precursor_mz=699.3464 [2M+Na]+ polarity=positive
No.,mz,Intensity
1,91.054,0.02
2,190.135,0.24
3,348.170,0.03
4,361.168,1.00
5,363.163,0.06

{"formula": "C16H26N4O2S", "precursor_ion": "C32H52N8NaO4S2+", "fragments": "190.135 C11H16N3+", "smiles": "Cc1cnc(N2CCCC(S(=O)(=O)NC3CCCC3)C2)nc1C", "instrument": "Bruker timsTOF Pro 2", "collision_energy": "20/40/60 eV combined", "ccs": "257.5"}
